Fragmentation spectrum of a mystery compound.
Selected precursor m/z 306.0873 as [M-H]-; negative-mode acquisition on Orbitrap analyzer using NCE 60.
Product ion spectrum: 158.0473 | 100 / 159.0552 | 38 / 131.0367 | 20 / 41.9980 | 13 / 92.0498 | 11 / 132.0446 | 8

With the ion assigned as [M-H]-, the free molecule has mass 306.0873 + 1.0073 = 307.0946.
Exam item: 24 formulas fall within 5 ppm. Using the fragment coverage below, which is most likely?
C11H14N7O2P -0.3 ppm, 100%
C12H13F4N3O2 +0.6 ppm, 100%
C12H14ClN7O -0.8 ppm, 100%
C10H10FN9O2 +1.4 ppm, 100%
C17H13N3O3 -3.6 ppm, 100%
Result: C17H13N3O3 (-3.6 ppm, RDBE 13). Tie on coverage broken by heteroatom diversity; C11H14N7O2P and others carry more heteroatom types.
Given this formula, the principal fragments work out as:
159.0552 C9H7N2O-, loss of C8H5NO2
158.0473 C9H6N2O-, loss of C8H6NO2
92.0498 C6H6N-, loss of C11H6N2O3
41.9980 CNO-, loss of C16H12N2O2; cyanate
Fragmentation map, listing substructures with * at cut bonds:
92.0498 *Nc1ccccc1
ID: c1c2c(cc3cc(C(=O)Nc4ccccc4)c(N)nc13)OCO2  FORMULA: C17H13N3O3
